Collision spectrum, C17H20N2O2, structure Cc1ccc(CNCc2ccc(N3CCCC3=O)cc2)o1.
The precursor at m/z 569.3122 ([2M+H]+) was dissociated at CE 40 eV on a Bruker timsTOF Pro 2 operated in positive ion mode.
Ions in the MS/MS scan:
S (over 30%): [95.0495; 174.0921]
M (5 to 30%): [191.1170]
W (up to 5%): [175.0898; 256.1343]
